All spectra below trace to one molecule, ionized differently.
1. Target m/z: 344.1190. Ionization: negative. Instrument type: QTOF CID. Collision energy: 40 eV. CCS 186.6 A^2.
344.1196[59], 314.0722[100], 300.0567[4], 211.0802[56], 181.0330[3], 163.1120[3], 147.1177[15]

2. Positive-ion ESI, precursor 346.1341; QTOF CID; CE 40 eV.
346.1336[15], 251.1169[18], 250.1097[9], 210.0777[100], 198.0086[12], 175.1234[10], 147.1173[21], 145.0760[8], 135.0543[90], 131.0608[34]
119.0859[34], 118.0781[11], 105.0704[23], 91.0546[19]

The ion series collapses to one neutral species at 345.1263 from 344.1190 as [M-H]-; 345.1268 from 346.1341 as [M+H]+.
formula: C16H19N5O2S
fragments: from the [M+H]+ precursor, 198.0086 C5H4N5O2S+; 147.1173 C11H15+; 119.0859 C9H11+; 118.0781 C9H10+
smiles: CCC(C)(C)c1ccc(S(=O)(=O)Nc2nc3cnccn3n2)cc1
